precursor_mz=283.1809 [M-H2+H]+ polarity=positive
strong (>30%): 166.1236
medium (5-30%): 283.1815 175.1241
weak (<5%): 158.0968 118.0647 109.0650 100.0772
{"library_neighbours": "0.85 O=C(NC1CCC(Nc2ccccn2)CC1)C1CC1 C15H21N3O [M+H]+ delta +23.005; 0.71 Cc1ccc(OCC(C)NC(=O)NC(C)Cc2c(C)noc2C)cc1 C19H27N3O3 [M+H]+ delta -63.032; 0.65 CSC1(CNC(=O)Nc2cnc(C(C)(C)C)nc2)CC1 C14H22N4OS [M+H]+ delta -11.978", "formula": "C18H24N2O", "precursor_ion": "C18H23N2O+", "fragments": "175.1241 C11H15N2+; 166.1236 C10H16NO+", "name": "2-(cyclopent-2-en-1-yl)-N-[2-(2,3-dihydro-1H-indol-1-yl)propyl]acetamide", "smiles": "CC(CNC(=O)CC1C=CCC1)N1CCc2ccccc21", "instrument": "Bruker timsTOF Pro 2", "collision_energy": "20 eV", "ccs": "165.2"}
